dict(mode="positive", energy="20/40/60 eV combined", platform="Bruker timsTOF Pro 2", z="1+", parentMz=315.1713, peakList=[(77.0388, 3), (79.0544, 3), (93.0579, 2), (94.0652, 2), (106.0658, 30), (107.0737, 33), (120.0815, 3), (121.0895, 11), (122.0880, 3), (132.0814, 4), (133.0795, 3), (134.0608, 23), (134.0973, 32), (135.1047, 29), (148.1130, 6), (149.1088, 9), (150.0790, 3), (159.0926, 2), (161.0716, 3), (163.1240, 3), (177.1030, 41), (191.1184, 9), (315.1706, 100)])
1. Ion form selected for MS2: [M+H]+
2. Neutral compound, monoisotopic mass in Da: 314.1630
3. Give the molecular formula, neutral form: C18H22N2O3
4. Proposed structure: COc1ccccc1OC(C)CNC(=O)c1ccc(C)nc1C
